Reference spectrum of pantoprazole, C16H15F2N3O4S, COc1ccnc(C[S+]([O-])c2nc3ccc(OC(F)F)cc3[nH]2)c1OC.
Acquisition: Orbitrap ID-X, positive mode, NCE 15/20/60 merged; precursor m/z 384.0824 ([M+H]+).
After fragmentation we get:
HIGH at m/z 138.055 [C7H8NO2+]; 153.078 [C8H11NO2+]; 200.038 [C8H10NO3S+].
MID at m/z 107.073 [C7H9N+]; 152.070 [C8H10NO2+]; 154.049.
LOW at m/z 92.049 [C6H6N+]; 93.057 [C6H7N+]; 110.060 [C6H8NO+]; 122.060 [C7H8NO+]; 136.039 [C7H6NO2+]; 139.008 [C6H5NOS+]; 167.003 [C7H5NO2S+]; 168.066; 170.081.
